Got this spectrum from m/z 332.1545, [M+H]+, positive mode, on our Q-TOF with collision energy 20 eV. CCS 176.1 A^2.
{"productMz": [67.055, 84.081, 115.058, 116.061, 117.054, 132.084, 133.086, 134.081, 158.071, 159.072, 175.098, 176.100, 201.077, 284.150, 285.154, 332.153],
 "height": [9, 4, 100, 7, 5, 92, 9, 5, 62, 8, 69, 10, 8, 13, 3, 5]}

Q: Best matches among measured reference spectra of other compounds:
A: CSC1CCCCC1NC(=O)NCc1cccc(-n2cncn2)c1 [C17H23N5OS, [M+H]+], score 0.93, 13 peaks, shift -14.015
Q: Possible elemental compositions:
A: C17H27Cl2NO (+0.8 ppm), C16H21N5OS (+1.6 ppm), C13H19F2N5O3 (+4.9 ppm), C18H22ClN3O (+6.3 ppm); 43 CHNOPSFCl formulas within 10 ppm
Q: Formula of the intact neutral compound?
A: C16H21N5OS
Q: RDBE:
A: 9
Q: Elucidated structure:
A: CSC1CCCC1NC(=O)NCc1cccc(-n2cncn2)c1
Q: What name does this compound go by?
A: 3-[2-(methylsulfanyl)cyclopentyl]-1-{[3-(1H-1,2,4-triazol-1-yl)phenyl]methyl}urea
